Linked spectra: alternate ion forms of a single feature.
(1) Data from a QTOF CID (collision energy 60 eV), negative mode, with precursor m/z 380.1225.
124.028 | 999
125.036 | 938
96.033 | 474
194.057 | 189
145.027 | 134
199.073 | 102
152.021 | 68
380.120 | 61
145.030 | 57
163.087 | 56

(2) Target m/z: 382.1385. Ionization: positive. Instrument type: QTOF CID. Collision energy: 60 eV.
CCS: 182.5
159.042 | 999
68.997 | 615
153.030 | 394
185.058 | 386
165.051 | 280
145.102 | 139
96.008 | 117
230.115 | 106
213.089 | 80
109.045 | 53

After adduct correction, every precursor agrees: 381.1298 from 380.1225 as [M-H]-; 381.1312 from 382.1385 as [M+H]+.
Q: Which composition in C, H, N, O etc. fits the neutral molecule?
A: C18H18F3N3O3
Q: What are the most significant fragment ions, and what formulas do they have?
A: from the [M+H]+ precursor, 185.058 C10H8F3+; 165.051 C10H7F2+; 159.042 C8H6F3+; 153.030 C6H5N2O3+; 145.102 C11H13+
Q: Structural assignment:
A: Cn1c(=O)[nH]cc(C(=O)N2CCCC(c3cccc(C(F)(F)F)c3)C2)c1=O
